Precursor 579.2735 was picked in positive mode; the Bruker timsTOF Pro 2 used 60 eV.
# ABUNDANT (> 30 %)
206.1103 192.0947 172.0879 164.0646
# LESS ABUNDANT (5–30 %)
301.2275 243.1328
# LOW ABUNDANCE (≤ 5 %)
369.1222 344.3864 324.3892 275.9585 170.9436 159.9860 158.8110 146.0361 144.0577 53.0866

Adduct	[2M+H]+
Neutral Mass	289.1339
Formula	C14H16FN5O
Precursor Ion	C28H33F2N10O2+
Smiles	CC(C)C(=O)Nc1cc(-n2nnnc2C2CC2)ccc1F
Name	N-[5-(5-cyclopropyl-1H-1,2,3,4-tetrazol-1-yl)-2-fluorophenyl]-2-methylpropanamide
